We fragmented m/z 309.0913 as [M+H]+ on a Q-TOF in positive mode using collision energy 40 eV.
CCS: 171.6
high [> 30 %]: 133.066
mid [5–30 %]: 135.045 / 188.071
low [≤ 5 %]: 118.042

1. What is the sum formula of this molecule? C14H16N2O4S
2. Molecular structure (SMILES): COc1ccc(-c2cnc(CN3CCCS3(=O)=O)o2)cc1
